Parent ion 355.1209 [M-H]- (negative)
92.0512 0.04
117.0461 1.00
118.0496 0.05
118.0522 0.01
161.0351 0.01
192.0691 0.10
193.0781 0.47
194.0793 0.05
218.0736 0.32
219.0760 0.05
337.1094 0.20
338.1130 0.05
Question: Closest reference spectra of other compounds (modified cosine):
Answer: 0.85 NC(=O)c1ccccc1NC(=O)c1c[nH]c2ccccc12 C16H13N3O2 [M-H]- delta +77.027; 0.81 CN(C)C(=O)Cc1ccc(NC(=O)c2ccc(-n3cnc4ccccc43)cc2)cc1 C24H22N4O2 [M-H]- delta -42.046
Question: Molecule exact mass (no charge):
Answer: 356.1273
Question: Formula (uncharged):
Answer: C21H16N4O2
Question: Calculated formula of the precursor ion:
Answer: C21H15N4O2-
Question: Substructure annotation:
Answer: amide, benzene ring, imidazole
Question: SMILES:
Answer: NC(=O)c1ccccc1NC(=O)c1ccc(-n2cnc3ccccc32)cc1
Question: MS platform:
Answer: Bruker timsTOF Pro 2
Question: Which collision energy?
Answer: 60 eV
Question: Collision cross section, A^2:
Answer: 192.0
